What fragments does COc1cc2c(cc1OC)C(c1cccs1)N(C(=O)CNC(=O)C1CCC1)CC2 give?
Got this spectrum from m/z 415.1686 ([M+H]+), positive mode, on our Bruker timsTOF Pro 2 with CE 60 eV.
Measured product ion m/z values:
mz,intensity,formula
228.060,20,C14H12OS+
225.091,19,
213.037,30,C13H9OS+
211.075,20,
192.102,28,C11H14NO2+
183.080,14,
182.073,21,
181.065,16,
177.079,19,C10H11NO2+
176.072,19,C10H10NO2+
164.070,17,C9H10NO2+
161.084,100,C10H11NO+
160.076,16,C10H10NO+
146.061,79,
97.011,67,C5H5S+
83.049,18,C5H7O+
CCS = 204.7
